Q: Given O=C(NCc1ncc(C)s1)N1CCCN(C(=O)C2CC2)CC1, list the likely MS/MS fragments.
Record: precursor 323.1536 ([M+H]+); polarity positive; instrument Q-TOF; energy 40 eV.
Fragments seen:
69.034; I=47,
85.011; I=22,
98.061; I=21,
101.108; I=275,
112.022; I=1000,
114.018; I=45,
126.092; I=172,
127.088; I=110,
155.028; I=165,
169.134; I=107
CCS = 168.3
